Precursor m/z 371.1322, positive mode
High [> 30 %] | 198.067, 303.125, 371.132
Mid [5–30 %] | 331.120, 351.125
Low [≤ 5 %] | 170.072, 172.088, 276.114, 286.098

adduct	[M+H]+
neutral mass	370.1241
candidate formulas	C13H21ClF6N2O (+0.7 ppm), C19H16F2N4O2 (+2.1 ppm), C13H23F5O4S (+3.2 ppm), C11H15FN10O4 (-3.4 ppm), C9H22F4N6OS2 (+4.5 ppm); 119 CHNOPSFCl formulas within 10 ppm
formula	C19H16F2N4O2
precursor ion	C19H17F2N4O2+
smiles	Cc1ccc(NC(=O)c2cccc(Nc3ncccn3)c2)cc1OC(F)F
instrument	Bruker timsTOF Pro 2
collision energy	20 eV
ccs	182.8
